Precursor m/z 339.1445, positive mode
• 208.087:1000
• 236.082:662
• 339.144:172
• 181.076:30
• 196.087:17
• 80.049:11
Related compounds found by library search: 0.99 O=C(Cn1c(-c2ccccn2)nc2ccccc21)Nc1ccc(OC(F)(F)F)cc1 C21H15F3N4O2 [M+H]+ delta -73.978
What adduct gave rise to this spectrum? [M+H]+
Molecular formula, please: C18H18N4O3
Candidate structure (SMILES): CCOC(=O)CNC(=O)Cn1c(-c2cccnc2)nc2ccccc21
Which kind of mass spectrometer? Orbitrap ID-X
Which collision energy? NCE 20/30/60 merged
